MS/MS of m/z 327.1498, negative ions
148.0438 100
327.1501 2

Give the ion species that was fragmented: [M-H]-. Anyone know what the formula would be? C14H24N4O3S. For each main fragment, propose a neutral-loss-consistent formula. 148.0438 C5H10NO2S-. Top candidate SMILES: CCC(C)n1nc(NC(=O)N2CCCS(=O)(=O)CC2)cc1C. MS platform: Bruker timsTOF Pro 2. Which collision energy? 20 eV. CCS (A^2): 184.2.
